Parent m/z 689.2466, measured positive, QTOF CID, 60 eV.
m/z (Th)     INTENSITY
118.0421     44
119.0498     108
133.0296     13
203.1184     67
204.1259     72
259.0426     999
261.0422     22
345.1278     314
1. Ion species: [2M+H]+
2. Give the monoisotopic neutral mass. 344.1195
3. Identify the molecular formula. C18H20N2O3S
4. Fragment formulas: 259.0426 C14H11O3S+; 204.1259 C12H16N2O+; 119.0498 C8H7O+
5. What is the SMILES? NC1CCN(C(=O)c2cccc(CS(=O)(=O)c3ccccc3)c2)C1
